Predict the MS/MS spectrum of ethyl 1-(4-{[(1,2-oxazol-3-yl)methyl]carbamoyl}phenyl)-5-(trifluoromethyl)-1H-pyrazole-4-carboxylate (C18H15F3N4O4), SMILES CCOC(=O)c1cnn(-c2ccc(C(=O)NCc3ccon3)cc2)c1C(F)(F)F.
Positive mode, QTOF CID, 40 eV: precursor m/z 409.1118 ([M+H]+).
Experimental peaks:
high [>30%]:
283.033 [C12H6F3N2O3+], 311.065 [C14H10F3N2O3+]
mid [5-30%]:
255.038 [C11H6F3N2O2+]
low [<5%]:
170.024, 235.032 [C11H5F2N2O2+]
